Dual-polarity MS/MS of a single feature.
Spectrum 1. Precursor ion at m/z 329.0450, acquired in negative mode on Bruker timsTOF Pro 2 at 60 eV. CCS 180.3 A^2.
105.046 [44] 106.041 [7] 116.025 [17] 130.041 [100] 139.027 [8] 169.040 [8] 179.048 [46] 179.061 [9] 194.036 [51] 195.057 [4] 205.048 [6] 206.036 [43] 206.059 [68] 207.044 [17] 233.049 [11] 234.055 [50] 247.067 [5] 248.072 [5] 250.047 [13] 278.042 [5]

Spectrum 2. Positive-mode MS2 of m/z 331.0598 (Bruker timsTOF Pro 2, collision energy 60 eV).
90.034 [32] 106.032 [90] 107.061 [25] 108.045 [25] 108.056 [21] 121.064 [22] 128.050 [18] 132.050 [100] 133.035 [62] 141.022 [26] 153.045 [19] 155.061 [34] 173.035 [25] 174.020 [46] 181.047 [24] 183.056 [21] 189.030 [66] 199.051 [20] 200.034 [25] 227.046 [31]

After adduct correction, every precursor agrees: 330.0523 from 329.0450 as [M-H]-, 330.0525 from 331.0598 as [M+H]+.
FORMULA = C15H11ClN4O3
FRAGMENTS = from the [M+H]+ precursor, 189.030 C9H5N2O3+, 174.020 C9H4NO3+, 173.035 C9H5N2O2+, 141.022 C6H6ClN2+, 90.034 C6H4N+
SMILES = Cn1cnc(C=C(Cl)c2nc3cc(C(=O)O)ccc3c(=O)[nH]2)c1
NAME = 2-[1-chloro-2-(1-methyl-1H-imidazol-4-yl)ethenyl]-4-oxo-3,4-dihydroquinazoline-7-carboxylic acid
